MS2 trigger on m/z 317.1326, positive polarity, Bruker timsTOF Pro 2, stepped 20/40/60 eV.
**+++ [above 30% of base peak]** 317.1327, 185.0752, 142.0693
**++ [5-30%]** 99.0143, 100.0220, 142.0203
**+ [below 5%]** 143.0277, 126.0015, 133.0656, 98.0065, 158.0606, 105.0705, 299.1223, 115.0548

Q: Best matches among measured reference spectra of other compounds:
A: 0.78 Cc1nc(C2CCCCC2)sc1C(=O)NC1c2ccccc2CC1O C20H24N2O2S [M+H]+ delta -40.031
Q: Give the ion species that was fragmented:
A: [M+H]+
Q: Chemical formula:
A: C17H20N2O2S
Q: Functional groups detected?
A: amide; alcohol; benzene ring; thiazole
Q: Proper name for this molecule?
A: N-[(1R,2S)-2-hydroxy-2,3-dihydro-1H-inden-1-yl]-2-(2-methylpropyl)-1,3-thiazole-5-carboxamide
Q: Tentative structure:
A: c1(CC(C)C)ncc(C(=O)NC2c3ccccc3CC2O)s1
